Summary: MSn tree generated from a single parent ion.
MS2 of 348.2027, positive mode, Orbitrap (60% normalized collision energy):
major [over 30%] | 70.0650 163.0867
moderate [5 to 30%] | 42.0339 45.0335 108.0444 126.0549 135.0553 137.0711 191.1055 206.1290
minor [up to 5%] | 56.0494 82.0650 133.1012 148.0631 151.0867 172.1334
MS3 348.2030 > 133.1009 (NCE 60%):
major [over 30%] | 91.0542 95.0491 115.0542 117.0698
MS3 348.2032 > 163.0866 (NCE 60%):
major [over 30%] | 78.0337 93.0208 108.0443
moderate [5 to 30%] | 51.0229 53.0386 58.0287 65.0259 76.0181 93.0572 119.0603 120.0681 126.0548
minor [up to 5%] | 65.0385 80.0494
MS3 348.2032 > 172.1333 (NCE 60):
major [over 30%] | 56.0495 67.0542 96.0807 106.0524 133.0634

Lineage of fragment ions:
C17H26N5O3+ -(C8H15N3O2)-> C9H11N2O+
- which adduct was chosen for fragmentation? [M+H]+
- Proposed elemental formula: C17H25N5O3
- What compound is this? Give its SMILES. CCOC(C)c1noc(CN2CCN(c3cncc(OC)c3)CC2)n1
